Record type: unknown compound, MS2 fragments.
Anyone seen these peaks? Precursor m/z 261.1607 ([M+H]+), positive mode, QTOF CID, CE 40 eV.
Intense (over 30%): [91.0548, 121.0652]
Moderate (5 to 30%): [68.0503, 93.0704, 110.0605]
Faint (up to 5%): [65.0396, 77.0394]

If [M+H]+ is correct, the neutral compound is 261.1607 - 1.0073 = 260.1534 Da.
Of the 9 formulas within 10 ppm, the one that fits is C15H20N2O2 (+3.6 ppm, RDBE 7).
Subformula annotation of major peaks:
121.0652 C8H9O+, loss of C7H12N2O
110.0605 C6H8NO+, loss of C9H13NO
93.0704 C7H9+, loss of C8H12N2O2
91.0548 C7H7+, loss of C8H14N2O2; benzyl/tropylium
68.0503 C4H6N+, loss of C11H15NO2
Fragment-to-structure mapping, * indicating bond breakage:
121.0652 *Cc1ccccc1OC
110.0605 *Cc1c(C)noc1C
93.0704 *Cc1ccccc1*
91.0548 *Cc1ccccc1*
This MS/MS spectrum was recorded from c1ccc(OC)c(CN(C)Cc2c(C)noc2C)c1, which has the formula C15H20N2O2.
